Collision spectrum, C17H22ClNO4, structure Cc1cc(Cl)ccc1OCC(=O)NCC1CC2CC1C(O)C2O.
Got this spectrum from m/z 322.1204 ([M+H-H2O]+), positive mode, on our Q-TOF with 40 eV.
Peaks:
77.0383;34 (C6H5+)
79.0540;35 (C6H7+)
81.0698;7 (C6H9+)
91.0549;27 (C7H7+)
93.0699;62 (C7H9+)
95.0860;40 (C7H11+)
105.0702;37 (C8H9+)
120.0802;6 (C8H10N+)
122.0968;19 (C8H12N+)
123.0807;13 (C8H11O+)
125.0158;49 (C7H6Cl+)
127.0313;11 (C7H8Cl+)
152.1075;8 (C9H14NO+)
155.0262;100 (C8H8ClO+)
Collision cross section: 179.3
